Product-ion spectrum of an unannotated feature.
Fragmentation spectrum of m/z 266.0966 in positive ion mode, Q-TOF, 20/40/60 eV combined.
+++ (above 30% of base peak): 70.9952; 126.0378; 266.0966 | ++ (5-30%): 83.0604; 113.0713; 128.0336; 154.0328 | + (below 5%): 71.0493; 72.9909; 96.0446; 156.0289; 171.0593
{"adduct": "[M+H]+", "neutral_mass": "265.0885", "precursor_ion": "C12H16N3O2S+", "fragments": "126.0378 C6H8NS+; 113.0713 C5H9N2O+; 83.0604 C4H7N2+", "formula": "C12H15N3O2S", "rdbe": "7", "groups": "thiazole", "smiles": "CCc1nc(Cc2nc(C3CCOC3)no2)cs1"}
